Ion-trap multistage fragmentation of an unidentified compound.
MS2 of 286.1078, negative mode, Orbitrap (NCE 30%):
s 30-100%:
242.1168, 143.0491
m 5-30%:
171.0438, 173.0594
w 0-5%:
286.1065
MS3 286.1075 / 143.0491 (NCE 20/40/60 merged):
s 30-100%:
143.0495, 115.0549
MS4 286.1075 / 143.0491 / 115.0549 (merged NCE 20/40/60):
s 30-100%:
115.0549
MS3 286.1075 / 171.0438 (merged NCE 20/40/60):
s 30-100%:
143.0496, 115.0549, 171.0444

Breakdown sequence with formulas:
C16H16NO4-, minus C5H9NO2 gives C11H7O2-
Question: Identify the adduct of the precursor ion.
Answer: [M-H]-
Question: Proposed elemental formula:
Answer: C16H17NO4
Question: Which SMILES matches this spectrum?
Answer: CC(C)C(NC(=O)c1cc2ccccc2cc1O)C(=O)O
